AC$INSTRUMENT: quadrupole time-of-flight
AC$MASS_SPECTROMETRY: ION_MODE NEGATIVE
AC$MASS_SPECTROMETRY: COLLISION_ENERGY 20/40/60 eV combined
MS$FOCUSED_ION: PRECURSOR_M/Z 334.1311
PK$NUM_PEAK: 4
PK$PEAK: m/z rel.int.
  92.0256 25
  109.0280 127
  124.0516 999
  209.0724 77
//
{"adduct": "[M-H]-", "formula": "C18H17N5O2", "smiles": "COc1nccc(NC(=O)NC(c2ccccc2)c2ccncc2)n1", "name": "3-(2-methoxypyrimidin-4-yl)-1-[phenyl(pyridin-4-yl)methyl]urea"}
